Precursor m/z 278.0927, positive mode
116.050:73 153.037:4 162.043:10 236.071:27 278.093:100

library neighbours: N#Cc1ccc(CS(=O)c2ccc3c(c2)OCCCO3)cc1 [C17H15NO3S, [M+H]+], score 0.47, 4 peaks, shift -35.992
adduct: [M+H]+
formula: C16H11N3O2
fragments: 236.071 C15H10NO2+, 162.043 C8H6N2O2+, 116.050 C8H6N+
rdbe: 13
smiles: N#Cc1ccccc1COc1ccc(-c2nnco2)cc1
instrument: Bruker timsTOF Pro 2
collision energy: 20 eV
ccs: 167.2
